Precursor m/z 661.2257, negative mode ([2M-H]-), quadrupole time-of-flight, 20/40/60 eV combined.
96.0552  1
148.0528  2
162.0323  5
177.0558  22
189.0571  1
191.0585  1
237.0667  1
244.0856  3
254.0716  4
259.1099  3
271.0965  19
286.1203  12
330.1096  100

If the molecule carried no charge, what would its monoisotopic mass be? 331.1168
So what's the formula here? C16H17N3O5
Label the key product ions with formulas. 330.1096 C16H16N3O5-; 286.1203 C15H16N3O3-; 177.0558 C10H9O3-; 162.0323 C7H4N3O2-
Which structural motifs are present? carboxylic acid; amide; methoxy; benzene ring; pyrazole
Q: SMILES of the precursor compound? COc1ccc2c(c1)CC(C(=O)Nc1cnn(CC(=O)O)c1)CO2
Putative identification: 2-[4-(6-methoxy-3,4-dihydro-2H-1-benzopyran-3-amido)-1H-pyrazol-1-yl]acetic acid
